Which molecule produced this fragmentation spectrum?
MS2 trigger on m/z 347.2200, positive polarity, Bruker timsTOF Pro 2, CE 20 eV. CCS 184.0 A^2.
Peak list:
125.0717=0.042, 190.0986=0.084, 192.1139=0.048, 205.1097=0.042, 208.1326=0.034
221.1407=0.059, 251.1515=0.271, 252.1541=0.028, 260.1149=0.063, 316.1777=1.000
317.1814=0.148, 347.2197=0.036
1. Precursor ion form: [M+H]+
2. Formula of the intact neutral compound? C17H26N6O2
3. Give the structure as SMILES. CCCCc1noc(CNC2CC(=O)N(C)C2c2cnn(C)c2C)n1
